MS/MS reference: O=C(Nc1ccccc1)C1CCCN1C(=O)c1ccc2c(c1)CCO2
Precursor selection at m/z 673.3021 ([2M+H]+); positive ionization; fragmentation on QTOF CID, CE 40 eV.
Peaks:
# high (> 30 %)
147.0445, 216.1036, 244.0977
Collision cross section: 252.9
